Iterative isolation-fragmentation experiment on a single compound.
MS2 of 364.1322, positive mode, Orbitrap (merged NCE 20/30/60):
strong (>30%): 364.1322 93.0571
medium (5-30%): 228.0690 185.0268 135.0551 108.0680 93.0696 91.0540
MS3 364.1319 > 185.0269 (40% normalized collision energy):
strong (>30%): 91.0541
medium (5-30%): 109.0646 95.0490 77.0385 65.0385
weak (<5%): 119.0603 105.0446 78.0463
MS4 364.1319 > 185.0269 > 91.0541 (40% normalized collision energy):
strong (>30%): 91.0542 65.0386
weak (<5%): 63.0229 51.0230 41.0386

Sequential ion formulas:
C17H22N3O4S+ -(C9H13N3O)-> C8H9O3S+ -(CH2O3S)-> C7H7+
ADDUCT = [M+H]+
FORMULA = C17H21N3O4S
SMILES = COc1ccc(C)cc1S(=O)(=O)N(C)CC(=O)NCc1ccncc1
